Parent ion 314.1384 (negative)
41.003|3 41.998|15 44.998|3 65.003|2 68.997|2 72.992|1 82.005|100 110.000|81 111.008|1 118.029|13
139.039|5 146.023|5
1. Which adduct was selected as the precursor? [M-H]-
2. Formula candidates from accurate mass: C19H22FNS (-0.1 ppm), C11H26FN3O2S2 (+2.0 ppm), C11H26NO7P (+3.1 ppm), C18H21NO4 (-4.4 ppm); 18 CHNOPSFCl formulas within 5 ppm
3. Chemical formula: C18H21NO4
4. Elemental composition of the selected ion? C18H20NO4-
5. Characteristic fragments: 41.998 = cyanate
6. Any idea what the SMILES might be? CCCCc1ccc(NC(=O)c2cc(=O)c(OCC)co2)cc1
7. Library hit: N-(4-butylphenyl)-5-ethoxy-4-oxo-4H-pyran-2-carboxamide
8. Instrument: Orbitrap ID-X
9. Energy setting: NCE 60%
